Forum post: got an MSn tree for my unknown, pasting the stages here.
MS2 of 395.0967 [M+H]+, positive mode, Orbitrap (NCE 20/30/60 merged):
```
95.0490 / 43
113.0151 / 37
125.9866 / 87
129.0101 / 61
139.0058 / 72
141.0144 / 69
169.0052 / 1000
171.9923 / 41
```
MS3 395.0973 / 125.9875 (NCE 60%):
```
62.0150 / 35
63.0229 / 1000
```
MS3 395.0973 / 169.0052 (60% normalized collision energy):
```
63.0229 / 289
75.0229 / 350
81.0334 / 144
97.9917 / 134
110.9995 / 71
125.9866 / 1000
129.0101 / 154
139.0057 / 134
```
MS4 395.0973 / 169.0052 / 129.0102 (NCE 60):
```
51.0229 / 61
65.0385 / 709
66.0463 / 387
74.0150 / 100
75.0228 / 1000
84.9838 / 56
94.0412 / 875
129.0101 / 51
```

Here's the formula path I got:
C19H18ClF2N2O3+, minus C11H12F2N2O gives C8H6ClO2+, minus C2O gives C6H6ClO+
{"formula": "C19H17ClF2N2O3", "smiles": "COc1ccc(Cl)cc1C(=O)N1CCN(C(=O)c2ccc(F)cc2F)CC1", "name": "1-(5-chloro-2-methoxybenzoyl)-4-(2,4-difluorobenzoyl)piperazine"}
